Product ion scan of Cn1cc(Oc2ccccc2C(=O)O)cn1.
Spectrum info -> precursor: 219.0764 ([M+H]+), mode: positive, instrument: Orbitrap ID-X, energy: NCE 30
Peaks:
42.034	27
71.060	27	C3H7N2+
81.045	22	C4H5N2+
82.052	43	C4H6N2+
121.028	187	C7H5O2+
133.028	50
146.060	81
147.044	79
151.039	47
156.044	23	C10H6NO+
160.039	70
173.071	21	C10H9N2O+
174.055	400
201.066	999	C11H9N2O2+
219.077	91	C11H11N2O3+
